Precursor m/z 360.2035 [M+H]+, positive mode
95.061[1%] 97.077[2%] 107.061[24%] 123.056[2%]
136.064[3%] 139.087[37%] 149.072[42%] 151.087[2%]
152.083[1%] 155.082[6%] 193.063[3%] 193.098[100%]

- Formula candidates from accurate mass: C18H25N5O3 (+1.3 ppm), C15H32ClF2N3S (-3.1 ppm), C13H25F4N5O2 (+5.0 ppm), C16H22FN9 (-5.6 ppm); 40 CHNOPSFCl formulas within 10 ppm
- Molecular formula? C18H25N5O3
- Translate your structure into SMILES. Cn1nc(C(=O)N2CC(OC)(c3nccn3C)C2)c2c1C(C)OC(C)C2
- Instrument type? Bruker timsTOF Pro 2
- CE: 40 eV
- CCS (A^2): 188.1
